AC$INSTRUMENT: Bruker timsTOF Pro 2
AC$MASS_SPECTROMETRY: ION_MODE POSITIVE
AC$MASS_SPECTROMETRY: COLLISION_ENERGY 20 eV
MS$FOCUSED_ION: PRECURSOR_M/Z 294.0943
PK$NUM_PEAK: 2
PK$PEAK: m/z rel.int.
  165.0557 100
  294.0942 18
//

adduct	[M+H]+
formula	C15H13F2NO3
smiles	COc1ccc(OC)c(C(=O)Nc2cc(F)ccc2F)c1
